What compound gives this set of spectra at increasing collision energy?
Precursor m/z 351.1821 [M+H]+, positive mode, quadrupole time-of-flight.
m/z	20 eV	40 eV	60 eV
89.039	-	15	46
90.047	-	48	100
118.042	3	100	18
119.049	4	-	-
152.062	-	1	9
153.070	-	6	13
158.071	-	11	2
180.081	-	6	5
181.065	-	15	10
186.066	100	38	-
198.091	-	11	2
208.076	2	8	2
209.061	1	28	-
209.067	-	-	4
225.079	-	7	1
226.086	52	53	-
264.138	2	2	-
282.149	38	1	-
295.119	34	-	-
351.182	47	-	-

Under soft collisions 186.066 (C10H8N3O+) leads; under hard collisions 90.047 (C7H6+) leads.
Question: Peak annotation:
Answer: 295.119 C16H15N4O2+, 282.149 C18H20NO2+, 226.086 C14H12NO2+, 209.061 C14H9O2+, 198.091 C13H12NO+, 186.066 C10H8N3O+, 158.071 C9H8N3+, 90.047 C7H6+
Question: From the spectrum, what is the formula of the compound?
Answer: C20H22N4O2
Question: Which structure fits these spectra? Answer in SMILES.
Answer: c1(O)ccc(C(C)(C)C)cc1NC(=O)c1cccc(Cn2cncn2)c1
